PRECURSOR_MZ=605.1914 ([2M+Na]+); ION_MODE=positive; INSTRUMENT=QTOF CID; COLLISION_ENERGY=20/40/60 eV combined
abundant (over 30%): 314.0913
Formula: C17H13N3O2
